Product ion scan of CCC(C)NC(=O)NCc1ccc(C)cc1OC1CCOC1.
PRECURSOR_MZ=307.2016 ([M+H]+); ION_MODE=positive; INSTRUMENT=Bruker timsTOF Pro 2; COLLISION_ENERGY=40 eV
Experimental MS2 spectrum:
91.0544 18 C7H7+
105.0702 26 C8H9+
119.0858 43 C9H11+
121.0656 25 C8H9O+
123.0809 74 C8H11O+
130.0774 38 C10H10+
135.0813 78 C9H11O+
145.1020 68 C11H13+
147.0808 32 C10H11O+
149.0959 19 C10H13O+
158.0730 54 C11H10O+
173.0968 100 C12H13O+
